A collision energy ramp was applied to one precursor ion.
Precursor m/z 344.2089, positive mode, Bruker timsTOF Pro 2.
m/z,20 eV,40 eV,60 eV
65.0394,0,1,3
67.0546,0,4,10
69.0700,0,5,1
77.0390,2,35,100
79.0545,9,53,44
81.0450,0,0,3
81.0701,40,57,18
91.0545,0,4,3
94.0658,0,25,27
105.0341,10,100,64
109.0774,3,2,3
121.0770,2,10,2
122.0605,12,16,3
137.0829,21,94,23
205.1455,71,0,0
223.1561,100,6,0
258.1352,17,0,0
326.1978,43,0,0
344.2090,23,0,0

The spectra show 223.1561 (C11H19N4O+) as the strongest signal at low energy, with 77.0390 (C6H5+) taking its place at high energy.
Adduct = [M+H]+
Fragments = 326.1978 C18H24N5O+, 258.1352 C13H16N5O+, 223.1561 C11H19N4O+, 205.1455 C11H17N4+, 137.0829 C6H9N4+, 122.0605 C7H8NO+, 105.0341 C7H5O+, 94.0658 C6H8N+
Formula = C18H25N5O2
Smiles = CC(C)(O)CCn1nnc(C2(NC(=O)c3ccccc3)CCCC2)n1
Name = N-{1-[2-(3-hydroxy-3-methylbutyl)-2H-1,2,3,4-tetrazol-5-yl]cyclopentyl}benzamide
